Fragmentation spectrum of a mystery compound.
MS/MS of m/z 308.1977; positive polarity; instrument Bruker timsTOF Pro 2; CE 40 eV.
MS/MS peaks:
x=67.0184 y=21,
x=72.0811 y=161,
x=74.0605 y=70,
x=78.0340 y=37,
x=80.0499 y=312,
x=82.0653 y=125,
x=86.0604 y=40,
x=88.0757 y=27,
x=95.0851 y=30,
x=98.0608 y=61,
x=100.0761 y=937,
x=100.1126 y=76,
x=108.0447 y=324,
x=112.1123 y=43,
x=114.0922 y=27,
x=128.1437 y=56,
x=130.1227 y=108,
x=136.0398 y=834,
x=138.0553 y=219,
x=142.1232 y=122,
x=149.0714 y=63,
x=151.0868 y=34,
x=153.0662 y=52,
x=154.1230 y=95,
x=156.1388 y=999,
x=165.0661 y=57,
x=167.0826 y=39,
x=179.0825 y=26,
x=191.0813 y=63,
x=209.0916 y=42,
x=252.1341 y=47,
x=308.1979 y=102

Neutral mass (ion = [M+H]+): 308.1977 - 1.0073 = 307.1904 Da.
Exam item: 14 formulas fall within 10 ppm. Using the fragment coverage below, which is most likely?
C16H25N3O3 +2.7 ppm, 97%
C11H26ClN7O +5.5 ppm, 82%
C10H26N7O2P +6.1 ppm, 65%
C9H22FN9O2 +7.7 ppm, 65%
The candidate C16H25N3O3 wins on explained fragment intensity; error +2.7 ppm, RDBE 6.
Annotated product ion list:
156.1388 C9H18NO+, loss of C7H8N2O2
136.0398 C7H6NO2+, loss of C9H20N2O
108.0447 C6H6NO+, loss of C10H20N2O2
100.0761 C5H10NO+, loss of C11H16N2O2; methylene-morpholinium
80.0499 C5H6N+, loss of C11H20N2O3
The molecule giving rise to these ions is N(CC1CN(CC(C)C)CCO1)C(=O)c1ccn(C)c(=O)c1 (C16H25N3O3).
